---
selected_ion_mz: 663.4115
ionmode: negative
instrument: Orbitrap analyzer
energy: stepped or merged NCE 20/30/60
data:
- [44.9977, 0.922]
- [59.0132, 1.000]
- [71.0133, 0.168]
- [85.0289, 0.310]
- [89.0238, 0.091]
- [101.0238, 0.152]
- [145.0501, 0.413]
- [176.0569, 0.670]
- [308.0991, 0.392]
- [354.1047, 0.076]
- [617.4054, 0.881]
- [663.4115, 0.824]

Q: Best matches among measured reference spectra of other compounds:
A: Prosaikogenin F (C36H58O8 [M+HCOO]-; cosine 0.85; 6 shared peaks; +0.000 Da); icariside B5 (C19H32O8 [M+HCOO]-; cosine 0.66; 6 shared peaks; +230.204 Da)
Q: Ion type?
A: [M+HCOO]-
Q: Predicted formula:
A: C36H58O8
Q: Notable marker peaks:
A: 59.0132 = acetate or sugar cross-ring ion
Q: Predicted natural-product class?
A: Terpenoids / Triterpenoids / Oleanane triterpenoids
Q: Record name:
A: Prosapogenin D
Q: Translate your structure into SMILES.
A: CC1OC(OC2CCC3(C)C(CCC4(C)C3C=CC3=C5CC(C)(C)CCC5(CO)C(O)CC34C)C2(C)CO)C(O)C(O)C1O
Q: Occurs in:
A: Bupleurum chinense, Bupleurum smithii
